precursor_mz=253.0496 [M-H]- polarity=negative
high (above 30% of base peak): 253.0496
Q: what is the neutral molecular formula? C15H10O4. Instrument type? Orbitrap ID-X. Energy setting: NCE 20.
